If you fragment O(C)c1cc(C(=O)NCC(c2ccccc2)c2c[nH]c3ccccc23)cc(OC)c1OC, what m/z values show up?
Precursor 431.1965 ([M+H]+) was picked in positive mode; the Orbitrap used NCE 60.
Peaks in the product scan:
79.0541|13%
81.0334|7%
81.0698|6%
95.0491|7%
96.0569|7%
103.0541|25%
109.0647|11%
122.0362|8%
124.0518|14%
139.0753|25%
142.0652|7%
152.0467|34%
167.0703|13%
185.0809|9%
195.0652|100%
220.1121|15%
